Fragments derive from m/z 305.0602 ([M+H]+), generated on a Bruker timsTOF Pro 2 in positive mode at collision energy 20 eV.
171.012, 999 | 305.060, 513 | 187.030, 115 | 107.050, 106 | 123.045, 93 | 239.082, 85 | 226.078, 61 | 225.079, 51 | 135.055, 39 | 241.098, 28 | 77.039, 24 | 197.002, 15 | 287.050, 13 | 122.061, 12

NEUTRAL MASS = 304.0518
FORMULA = C14H12N2O4S
DIAGNOSTIC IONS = 77.039 = phenyl
RDBE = 10
SMILES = COc1ccc(S(=O)(=O)Nc2noc3ccccc23)cc1
